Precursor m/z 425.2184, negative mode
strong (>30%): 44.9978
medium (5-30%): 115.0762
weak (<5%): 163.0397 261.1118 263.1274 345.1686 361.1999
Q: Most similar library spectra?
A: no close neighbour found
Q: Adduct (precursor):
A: [M+HCOO]-
Q: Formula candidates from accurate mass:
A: C21H32O6 (+0.8 ppm), C14H32N6O4S (-1.0 ppm), C20H27F3N4 (+3.7 ppm); 24 CHNOPSFCl formulas within 5 ppm
Q: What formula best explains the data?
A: C21H32O6
Q: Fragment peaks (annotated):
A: 115.0762 C6H11O2-; 44.9978 CHO2-
Q: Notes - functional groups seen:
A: ester, lactone, alcohol
Q: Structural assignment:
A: C1OC(=O)C2=CC(OC(=O)CCCCC)C3C(C)(C)C(O)CCC3(C)C12O
Q: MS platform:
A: Orbitrap ID-X
Q: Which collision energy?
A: NCE 30
